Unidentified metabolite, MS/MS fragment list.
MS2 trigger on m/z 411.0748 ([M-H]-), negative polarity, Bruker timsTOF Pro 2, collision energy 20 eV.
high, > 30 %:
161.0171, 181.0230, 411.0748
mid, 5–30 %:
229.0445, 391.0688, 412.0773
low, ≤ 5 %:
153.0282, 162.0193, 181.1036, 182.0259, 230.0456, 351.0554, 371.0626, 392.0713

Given [M-H]-, one obtains M = 411.0748 + 1.0073 = 412.0821 Da.
Accurate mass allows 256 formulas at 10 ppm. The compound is C17H15F3N4O3S (+0.9 ppm, 11 rings plus double bonds).
Identify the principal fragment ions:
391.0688 C17H13F2N4O3S-, loss of hydrogen fluoride (FH)
229.0445 C12H9N2OS-, loss of C5H5F3N2O2
181.0230 C5H4F3N2O2-, loss of C12H10N2OS
161.0171 C5H3F2N2O2-, loss of C12H11FN2OS
Which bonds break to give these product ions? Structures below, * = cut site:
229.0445 *c1sc2nc(-c3ccco3)nc(C)c2c1C
181.0230 *C(=O)NCC(=O)NCC(F)(F)F
Thus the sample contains 2-{[2-(furan-2-yl)-4,5-dimethylthieno[2,3-d]pyrimidin-6-yl]formamido}-N-(2,2,2-trifluoroethyl)acetamide (C17H15F3N4O3S), drawn as Cc1nc(-c2ccco2)nc2sc(C(=O)NCC(=O)NCC(F)(F)F)c(C)c12.
